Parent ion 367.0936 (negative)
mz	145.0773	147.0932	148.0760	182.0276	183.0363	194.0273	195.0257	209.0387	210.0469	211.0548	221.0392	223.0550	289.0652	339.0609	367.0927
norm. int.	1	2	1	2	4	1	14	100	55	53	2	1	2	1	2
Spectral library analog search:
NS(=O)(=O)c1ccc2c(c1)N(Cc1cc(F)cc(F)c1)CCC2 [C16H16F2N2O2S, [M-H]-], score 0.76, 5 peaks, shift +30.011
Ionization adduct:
[M-H]-
Calc. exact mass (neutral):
368.1006
Composition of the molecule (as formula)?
C17H18F2N2O3S
The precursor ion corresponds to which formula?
C17H17F2N2O3S-
Identify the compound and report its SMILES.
NS(=O)(=O)c1ccc2c(c1)N(Cc1ccc(OC(F)F)cc1)CCC2
Instrument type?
Bruker timsTOF Pro 2
CE:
40 eV
CCS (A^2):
180.6
